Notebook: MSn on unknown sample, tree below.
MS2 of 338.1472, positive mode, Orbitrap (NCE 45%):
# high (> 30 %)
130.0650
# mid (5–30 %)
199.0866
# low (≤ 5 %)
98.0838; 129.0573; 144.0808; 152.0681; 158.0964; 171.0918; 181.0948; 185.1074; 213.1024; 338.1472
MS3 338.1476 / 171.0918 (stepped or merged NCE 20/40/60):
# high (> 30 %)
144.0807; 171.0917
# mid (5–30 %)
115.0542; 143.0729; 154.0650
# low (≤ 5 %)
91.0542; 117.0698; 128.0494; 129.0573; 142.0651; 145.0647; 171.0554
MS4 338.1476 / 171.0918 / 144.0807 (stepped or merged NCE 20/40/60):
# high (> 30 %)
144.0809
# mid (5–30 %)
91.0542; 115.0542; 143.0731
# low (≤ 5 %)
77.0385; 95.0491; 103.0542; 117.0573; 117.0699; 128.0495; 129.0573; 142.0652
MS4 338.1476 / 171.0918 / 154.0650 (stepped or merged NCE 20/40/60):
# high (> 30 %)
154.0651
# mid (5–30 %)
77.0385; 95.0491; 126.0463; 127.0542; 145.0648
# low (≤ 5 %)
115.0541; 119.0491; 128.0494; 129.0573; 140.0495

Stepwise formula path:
C17H19F3N3O+, minus C6H8F3NO gives C11H11N2+, minus CHN gives C10H10N+
C17H19F3N3O+, minus C6H8F3NO gives C11H11N2+, minus H3N gives C11H8N+
Q: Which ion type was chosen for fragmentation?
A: [M+H]+
Q: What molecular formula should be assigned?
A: C17H18F3N3O
Q: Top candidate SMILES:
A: CC1CN(C(=O)c2ccnc3ccccc23)CCN1CC(F)(F)F
